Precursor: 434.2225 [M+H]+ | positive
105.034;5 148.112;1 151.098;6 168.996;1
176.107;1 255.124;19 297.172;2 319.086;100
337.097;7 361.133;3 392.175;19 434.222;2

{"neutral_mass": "433.2148", "formula": "C21H31N5O3S", "fragments": "392.175 C18H26N5O3S+, 361.133 C17H21N4O3S+, 319.086 C14H15N4O3S+, 151.098 C7H11N4+, 105.034 C7H5O+", "diagnostic_ions": "105.034 = benzoyl", "groups": "amide; sulfonamide; benzene ring; piperidine", "smiles": "CCN(CC)C(=O)c1ccc(S(=O)(=O)N2CCCC(c3nncn3C(C)C)C2)cc1", "instrument": "Bruker timsTOF Pro 2", "collision_energy": "40 eV", "ccs": "201.2"}
